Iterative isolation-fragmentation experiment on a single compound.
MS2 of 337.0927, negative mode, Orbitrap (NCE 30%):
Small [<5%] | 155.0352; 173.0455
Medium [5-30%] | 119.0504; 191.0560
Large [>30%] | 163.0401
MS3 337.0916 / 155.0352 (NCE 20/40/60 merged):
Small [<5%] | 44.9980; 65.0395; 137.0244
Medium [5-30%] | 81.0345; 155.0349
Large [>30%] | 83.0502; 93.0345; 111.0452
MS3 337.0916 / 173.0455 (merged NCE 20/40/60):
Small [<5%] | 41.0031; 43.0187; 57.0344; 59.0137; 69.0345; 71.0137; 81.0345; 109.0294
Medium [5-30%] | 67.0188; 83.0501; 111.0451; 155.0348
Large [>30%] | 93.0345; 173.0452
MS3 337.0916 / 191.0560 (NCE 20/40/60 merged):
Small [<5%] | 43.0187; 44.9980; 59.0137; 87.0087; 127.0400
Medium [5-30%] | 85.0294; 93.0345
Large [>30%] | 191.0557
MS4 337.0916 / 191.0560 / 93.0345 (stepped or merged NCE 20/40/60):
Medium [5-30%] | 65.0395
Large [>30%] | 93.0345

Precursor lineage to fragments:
C16H17O8-, minus C9H10O4 gives C7H7O4-
C16H17O8-, minus C9H8O3 gives C7H9O5-
C16H17O8-, minus C9H6O2 gives C7H11O6-, minus CH6O5 gives C6H5O-
adduct	[M-H]-
formula	C16H18O8
class	Organooxygen compounds / Alcohols and polyols
smiles	O=C(C=Cc1ccc(O)cc1)OC1CC(O)(C(=O)O)CC(O)C1O
name	3-p-coumaroylquinic acid
